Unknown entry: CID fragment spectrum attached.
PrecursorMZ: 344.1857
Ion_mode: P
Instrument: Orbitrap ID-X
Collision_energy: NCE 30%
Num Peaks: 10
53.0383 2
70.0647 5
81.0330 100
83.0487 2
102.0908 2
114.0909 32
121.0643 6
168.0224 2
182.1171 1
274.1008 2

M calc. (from [M+H]+): 344.1857 - 1.0073 = 343.1784 Da
For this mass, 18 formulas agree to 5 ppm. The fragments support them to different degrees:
C20H25NO4 +0.2 ppm, 98%
C13H25N7O2S -1.8 ppm, 99%
C15H26ClN5O2 +2.7 ppm, 98%
C17H26FNO5 -3.1 ppm, 99%
C13H22FN7O3 +4.7 ppm, 99%
Tie-break: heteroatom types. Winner C20H25NO4 (+0.2 ppm, RDBE 9); runner-up C13H25N7O2S needs more element kinds.
Subformula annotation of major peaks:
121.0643 C8H9O+, loss of C12H17NO3; methoxybenzyl
114.0909 C6H12NO+, loss of C14H14O3
81.0330 C5H5O+, loss of C15H21NO3
70.0647 C4H8N+, loss of C16H18O4
Best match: C1CC(N(Cc2ccco2)C(=O)CCc2ccc(OC)cc2)CCO1 [C20H25NO4]
